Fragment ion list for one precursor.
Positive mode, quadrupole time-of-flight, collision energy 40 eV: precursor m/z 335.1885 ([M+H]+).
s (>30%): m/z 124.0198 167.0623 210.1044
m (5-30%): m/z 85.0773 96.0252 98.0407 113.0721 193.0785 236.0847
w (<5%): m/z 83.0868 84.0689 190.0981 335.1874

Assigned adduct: [M+H]+. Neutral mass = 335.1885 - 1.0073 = 334.1812 Da.
Formula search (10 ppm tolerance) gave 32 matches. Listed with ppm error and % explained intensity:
C17H23FN4O2 +2.2 ppm, 100%
C12H24ClFN8 +4.7 ppm, 91%
C20H22N4O +5.6 ppm, 79%
C10H20F2N10O +6.8 ppm, 90%
Unlike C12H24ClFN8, C17H23FN4O2 can explain m/z 113.0721, namely as C5H9N2O+.
Formula C17H23FN4O2 matches the most product ion signal (+2.2 ppm, 8 rings plus double bonds).
The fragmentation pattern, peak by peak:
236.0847 C11H11FN3O2+, loss of C6H13N
210.1044 C10H13FN3O+, loss of C7H11NO
193.0785 C10H10FN2O+, loss of C7H14N2O
167.0623 C8H8FN2O+, loss of C9H16N2O
124.0198 C6H3FNO+, loss of C11H21N3O
113.0721 C5H9N2O+, loss of C12H15FN2O
98.0407 C5H5FN+, loss of C12H19N3O2
96.0252 C5H3FN+, loss of C12H21N3O2
85.0773 C4H9N2+, loss of C13H15FN2O2
Which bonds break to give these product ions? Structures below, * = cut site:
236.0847 *C(=O)N1CCN(C(=O)c2ccncc2F)CC1
210.1044 *N1CCN(C(=O)c2ccncc2F)CC1
193.0785 *CCN(CC*)C(=O)c1ccncc1F
124.0198 *C(=O)c1ccncc1F
The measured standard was N-cyclohexyl-4-(3-fluoropyridine-4-carbonyl)piperazine-1-carboxamide (C17H23FN4O2), SMILES O=C(NC1CCCCC1)N1CCN(C(=O)c2ccncc2F)CC1.
